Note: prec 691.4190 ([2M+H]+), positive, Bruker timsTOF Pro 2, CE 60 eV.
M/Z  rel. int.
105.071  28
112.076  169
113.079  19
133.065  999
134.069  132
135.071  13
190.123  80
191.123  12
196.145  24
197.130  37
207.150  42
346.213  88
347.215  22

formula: C19H27N3O3
fragments: 346.213 C19H28N3O3+, 207.150 C12H19N2O+, 197.130 C10H17N2O2+, 190.123 C12H16NO+, 133.065 C9H9O+, 112.076 C6H10NO+
groups: amide, lactam, benzene ring
smiles: CCc1ccc(C(=O)NC(C)CNC(=O)C2CCCC(=O)N2C)cc1
name: N-[(2R)-2-[(4-ethylphenyl)formamido]propyl]-1-methyl-6-oxopiperidine-2-carboxamide
